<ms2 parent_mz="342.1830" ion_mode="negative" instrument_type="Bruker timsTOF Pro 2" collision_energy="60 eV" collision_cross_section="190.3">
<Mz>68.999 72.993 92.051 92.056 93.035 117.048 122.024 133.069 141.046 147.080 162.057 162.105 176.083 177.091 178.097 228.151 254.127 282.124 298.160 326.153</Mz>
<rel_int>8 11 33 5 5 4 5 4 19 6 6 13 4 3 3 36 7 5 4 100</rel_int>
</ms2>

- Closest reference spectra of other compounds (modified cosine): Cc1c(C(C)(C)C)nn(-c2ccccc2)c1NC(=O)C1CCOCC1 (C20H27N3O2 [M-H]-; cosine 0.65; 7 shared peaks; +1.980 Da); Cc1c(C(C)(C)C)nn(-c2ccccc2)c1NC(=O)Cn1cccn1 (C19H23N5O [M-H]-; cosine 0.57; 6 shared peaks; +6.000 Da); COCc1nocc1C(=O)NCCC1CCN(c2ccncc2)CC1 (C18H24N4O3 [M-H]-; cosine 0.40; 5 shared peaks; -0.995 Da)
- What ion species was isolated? [M-H]-
- Based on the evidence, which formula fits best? C19H25N3O3
- Which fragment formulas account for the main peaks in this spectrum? 326.153 C18H20N3O3-, 228.151 C14H18N3-, 162.105 C9H12N3-
- Rings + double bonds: 9
- Key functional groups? amide; benzene ring; pyrazole
- Which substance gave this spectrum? N-(3-tert-butyl-4-methyl-1-phenyl-1H-pyrazol-5-yl)-1,4-dioxane-2-carboxamide
- Propose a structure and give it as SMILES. Cc1c(C(C)(C)C)nn(-c2ccccc2)c1NC(=O)C1COCCO1
